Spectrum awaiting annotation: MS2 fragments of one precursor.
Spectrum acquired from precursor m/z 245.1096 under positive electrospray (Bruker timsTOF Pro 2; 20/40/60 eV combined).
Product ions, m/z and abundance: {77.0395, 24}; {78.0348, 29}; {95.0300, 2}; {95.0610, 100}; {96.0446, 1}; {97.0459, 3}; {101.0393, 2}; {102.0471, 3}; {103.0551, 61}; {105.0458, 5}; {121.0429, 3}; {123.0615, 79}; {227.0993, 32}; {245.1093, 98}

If [M+H]+ is correct, the neutral compound is 245.1096 - 1.0073 = 244.1023 Da.
Accurate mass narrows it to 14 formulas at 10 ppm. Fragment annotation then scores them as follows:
C11H14F2N2O2 0.0 ppm, 99%
C14H13FN2O +4.6 ppm, 99%
C11H17FN2OS -9.2 ppm, 90%
Coverage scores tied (C14H13FN2O, C11H14F2N2O2); formula set to C14H13FN2O (+4.6 ppm, RDBE 9).
Peak-by-peak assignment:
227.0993 C14H12FN2+, loss of water (H2O)
123.0615 C8H8F+, loss of C6H6N2O
The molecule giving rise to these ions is CC(C(=O)Nc1ccccn1)c1cccc(F)c1 (C14H13FN2O).
